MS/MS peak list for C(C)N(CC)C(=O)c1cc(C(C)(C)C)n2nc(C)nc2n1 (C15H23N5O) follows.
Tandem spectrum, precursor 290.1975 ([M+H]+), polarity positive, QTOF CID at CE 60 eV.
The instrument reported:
| Mass | Relative % | ion |
| ----- | ----- | ----- |
| 274.167 | 9 | C14H20N5O+ |
| 260.151 | 6 | C13H18N5O+ |
| 246.136 | 6 | C12H16N5O+ |
| 232.120 | 10 | C11H14N5O+ |
| 191.093 | 7 |  |
| 189.114 | 6 | C10H13N4+ |
| 177.078 | 8 |  |
| 175.098 | 56 | C9H11N4+ |
| 174.090 | 6 |  |
| 162.104 | 11 |  |
| 161.083 | 74 |  |
| 148.088 | 11 |  |
| 134.072 | 100 |  |
| 120.057 | 43 |  |
| 119.061 | 7 |  |
| 109.051 | 13 |  |
| 107.061 | 6 |  |
| 93.058 | 6 |  |
| 84.056 | 21 |  |
Ion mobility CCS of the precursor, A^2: 176.2
